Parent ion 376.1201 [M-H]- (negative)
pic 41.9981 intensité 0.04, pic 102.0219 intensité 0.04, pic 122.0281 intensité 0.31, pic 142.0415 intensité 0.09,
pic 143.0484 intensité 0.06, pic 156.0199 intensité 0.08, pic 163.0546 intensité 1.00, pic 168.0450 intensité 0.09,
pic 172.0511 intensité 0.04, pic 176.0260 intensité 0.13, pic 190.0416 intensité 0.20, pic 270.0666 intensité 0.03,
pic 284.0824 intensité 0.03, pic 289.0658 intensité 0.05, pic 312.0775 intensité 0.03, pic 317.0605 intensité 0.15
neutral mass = 377.1288
formula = C20H16FN5O2
fragments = 168.0450 C11H6NO-, 143.0484 C8H5N3-, 41.9981 CNO-
diagnostic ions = 41.9981 = cyanate
smiles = COc1ccc(C(=O)Nc2ccc(F)c(-n3nnnc3C)c2)c2ccccc12
instrument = Orbitrap ID-X
collision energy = NCE 60%
